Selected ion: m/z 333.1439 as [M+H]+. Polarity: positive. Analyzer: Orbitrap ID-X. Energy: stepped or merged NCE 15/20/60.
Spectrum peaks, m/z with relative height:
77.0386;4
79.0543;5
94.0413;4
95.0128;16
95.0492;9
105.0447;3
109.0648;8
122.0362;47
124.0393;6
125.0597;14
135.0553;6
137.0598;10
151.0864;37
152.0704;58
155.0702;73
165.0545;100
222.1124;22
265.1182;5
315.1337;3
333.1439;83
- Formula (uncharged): C17H20N2O5
- Best-matching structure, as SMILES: COc1cc(OC)cc(C(=O)NCCCNC(=O)c2ccco2)c1
